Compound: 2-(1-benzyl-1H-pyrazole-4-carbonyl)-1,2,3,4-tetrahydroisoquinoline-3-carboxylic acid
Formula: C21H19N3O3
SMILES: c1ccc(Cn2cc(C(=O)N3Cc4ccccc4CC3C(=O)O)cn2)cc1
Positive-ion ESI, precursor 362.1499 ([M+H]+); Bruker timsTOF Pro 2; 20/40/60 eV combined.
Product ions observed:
{"mz_values": [91.0549,131.0697,132.0803,185.0710,222.1284,268.1325,268.1467,362.1495], "intensity_values": [1.000,0.072,0.057,0.156,0.049,0.107,0.069,0.102], "annotation": ["C7H7+","","C9H10N+","C11H9N2O+","","","","C21H20N3O3+"]}
